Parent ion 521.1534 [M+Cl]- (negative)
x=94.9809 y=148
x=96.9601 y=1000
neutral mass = 486.1838
formula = C26H26N6O2S
instrument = Orbitrap ID-X
collision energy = NCE 20
